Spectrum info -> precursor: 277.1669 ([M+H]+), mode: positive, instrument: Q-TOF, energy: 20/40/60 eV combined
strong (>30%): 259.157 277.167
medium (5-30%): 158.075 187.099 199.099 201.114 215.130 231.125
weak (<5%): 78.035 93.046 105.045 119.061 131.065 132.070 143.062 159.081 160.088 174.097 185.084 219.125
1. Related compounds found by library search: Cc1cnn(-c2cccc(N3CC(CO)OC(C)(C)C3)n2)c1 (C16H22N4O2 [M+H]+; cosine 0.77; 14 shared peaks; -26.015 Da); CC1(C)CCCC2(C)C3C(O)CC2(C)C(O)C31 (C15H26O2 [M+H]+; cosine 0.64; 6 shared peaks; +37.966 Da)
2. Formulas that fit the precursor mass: C11H21FN4O3 (-0.5 ppm), C14H20N4O2 (+3.6 ppm), C9H21ClN8 (+6.7 ppm); 10 CHNOPSFCl formulas within 10 ppm
3. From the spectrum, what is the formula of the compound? C14H20N4O2
4. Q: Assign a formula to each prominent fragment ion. 259.157 C14H19N4O+; 231.125 C12H15N4O+; 215.130 C12H15N4+; 201.114 C11H13N4+; 199.099 C11H11N4+; 187.099 C10H11N4+; 160.088 C9H10N3+; 119.061 C7H7N2+
5. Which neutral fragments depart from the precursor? H2O (water) to 259.157
6. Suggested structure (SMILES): Cc1cnn(-c2cccc(N(CCO)CCCO)n2)c1
